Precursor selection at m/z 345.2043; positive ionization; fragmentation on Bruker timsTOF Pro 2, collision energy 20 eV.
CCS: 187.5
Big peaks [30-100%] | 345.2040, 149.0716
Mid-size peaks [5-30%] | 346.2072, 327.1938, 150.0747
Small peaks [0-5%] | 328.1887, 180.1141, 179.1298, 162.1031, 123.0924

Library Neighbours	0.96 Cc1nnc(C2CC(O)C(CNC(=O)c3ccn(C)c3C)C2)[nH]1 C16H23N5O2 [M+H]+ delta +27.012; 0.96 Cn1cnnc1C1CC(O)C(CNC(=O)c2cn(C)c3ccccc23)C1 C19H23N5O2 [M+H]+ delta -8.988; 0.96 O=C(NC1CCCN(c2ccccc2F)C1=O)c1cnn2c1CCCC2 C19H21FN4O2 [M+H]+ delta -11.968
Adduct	[M+H]+
Candidate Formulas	C19H27F3O2 (+2.1 ppm), C17H24N6O2 (+2.8 ppm), C12H22F2N10 (-7.8 ppm), C10H29FN8S2 (+8.6 ppm); 38 CHNOPSFCl formulas within 10 ppm
Formula	C17H24N6O2
Neutral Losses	H2O (water) to 327.1938
Smiles	C1(O)CC(c2nncn2C)CC1CNC(=O)c1ccc(N(C)C)nc1
